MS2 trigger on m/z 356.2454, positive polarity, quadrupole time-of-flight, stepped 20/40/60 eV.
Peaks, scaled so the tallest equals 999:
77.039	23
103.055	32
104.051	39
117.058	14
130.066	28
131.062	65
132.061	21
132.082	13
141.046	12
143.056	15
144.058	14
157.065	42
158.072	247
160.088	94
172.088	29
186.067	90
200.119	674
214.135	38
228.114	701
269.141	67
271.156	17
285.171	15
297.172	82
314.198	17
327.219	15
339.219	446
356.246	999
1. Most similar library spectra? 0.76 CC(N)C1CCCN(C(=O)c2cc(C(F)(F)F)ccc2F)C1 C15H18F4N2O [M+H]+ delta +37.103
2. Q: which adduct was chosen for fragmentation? [M+H]+
3. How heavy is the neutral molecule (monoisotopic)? 355.2372
4. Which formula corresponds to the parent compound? C20H29N5O
5. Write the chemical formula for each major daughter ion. 339.219 C20H27N4O+, 228.114 C13H14N3O+, 200.119 C12H14N3+
6. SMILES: CC(N)C1CCCN(C(=O)c2cc(C3CC3)nc3c2cnn3C(C)C)C1
